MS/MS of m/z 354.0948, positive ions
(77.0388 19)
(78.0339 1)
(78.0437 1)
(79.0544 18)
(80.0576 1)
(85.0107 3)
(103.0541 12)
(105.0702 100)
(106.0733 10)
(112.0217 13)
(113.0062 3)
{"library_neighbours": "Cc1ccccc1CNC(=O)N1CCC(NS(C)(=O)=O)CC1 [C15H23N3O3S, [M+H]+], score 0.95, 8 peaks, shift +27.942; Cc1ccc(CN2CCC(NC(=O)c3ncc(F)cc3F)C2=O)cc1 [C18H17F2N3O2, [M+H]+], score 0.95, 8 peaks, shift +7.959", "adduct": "[M+H]+", "neutral_mass": "353.0868", "formula": "C15H19N3O3S2", "diagnostic_ions": "77.0388 = phenyl", "smiles": "Cc1ccc(CN(C)C(=O)NCc2ccc(S(N)(=O)=O)s2)cc1", "instrument": "Bruker timsTOF Pro 2", "collision_energy": "60 eV", "ccs": "180.2"}
